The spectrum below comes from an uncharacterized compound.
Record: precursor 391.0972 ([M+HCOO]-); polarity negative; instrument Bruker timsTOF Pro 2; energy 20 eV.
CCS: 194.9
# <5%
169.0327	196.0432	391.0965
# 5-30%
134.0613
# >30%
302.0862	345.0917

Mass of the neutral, [M+HCOO]- basis: 391.0972 - 44.9982 = 346.0990 Da
Formula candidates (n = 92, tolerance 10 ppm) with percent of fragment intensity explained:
C15H12F2N6O2 0.0 ppm, 100%
C17H18N2O4S +0.8 ppm, 100%
C18H14N6S -3.1 ppm, 100%
Fragment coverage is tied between C17H18N2O4S and C18H14N6S; the assignment is C17H18N2O4S (+0.8 ppm, RDBE 10).
Main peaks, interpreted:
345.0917 C17H17N2O4S-, loss of formic acid from the adduct (CH2O2)
302.0862 C16H16NO3S-, loss of C2H3NO3
134.0613 C8H8NO-, loss of C10H11NO5S
Give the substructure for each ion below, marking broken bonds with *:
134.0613 *NC1COc2ccccc21
This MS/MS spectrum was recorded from CS(=O)(=O)c1ccc(CNC(=O)NC2COc3ccccc32)cc1, which has the formula C17H18N2O4S.
